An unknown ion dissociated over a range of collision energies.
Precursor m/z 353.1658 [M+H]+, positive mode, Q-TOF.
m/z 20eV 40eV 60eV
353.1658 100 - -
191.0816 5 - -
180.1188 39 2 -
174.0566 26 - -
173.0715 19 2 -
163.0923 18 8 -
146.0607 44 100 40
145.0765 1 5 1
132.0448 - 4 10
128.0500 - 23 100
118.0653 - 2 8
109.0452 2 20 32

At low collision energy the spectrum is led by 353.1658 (C21H22FN2O2+); at high energy, 128.0500 (C9H6N+) takes over.
Formula	C21H21FN2O2
Smiles	O=C(CC1C(=O)Nc2ccccc21)NC1CCC(c2cccc(F)c2)C1
